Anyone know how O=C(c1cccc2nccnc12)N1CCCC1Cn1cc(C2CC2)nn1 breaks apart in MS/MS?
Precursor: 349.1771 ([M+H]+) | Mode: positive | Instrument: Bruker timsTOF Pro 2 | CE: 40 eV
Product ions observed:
- moderate (5–30 %): 129.046 [C8H5N2+]
- intense (> 30 %): 157.040 [C9H5N2O+], 240.114 [C14H14N3O+]
